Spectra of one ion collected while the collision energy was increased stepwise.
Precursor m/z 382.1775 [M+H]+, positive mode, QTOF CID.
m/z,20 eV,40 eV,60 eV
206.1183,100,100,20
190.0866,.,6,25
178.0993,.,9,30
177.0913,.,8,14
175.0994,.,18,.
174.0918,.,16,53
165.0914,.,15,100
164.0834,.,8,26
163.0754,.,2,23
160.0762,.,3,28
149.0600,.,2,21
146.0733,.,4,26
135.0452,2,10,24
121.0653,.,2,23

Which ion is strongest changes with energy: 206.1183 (C12H16NO2+) at the low end, 165.0914 (C10H13O2+) at the high end.
Q: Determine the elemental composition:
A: C21H23N3O4
Q: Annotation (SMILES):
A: COc1ccc(-c2nc(CN3CCc4cc(OC)c(OC)cc4C3)no2)cc1
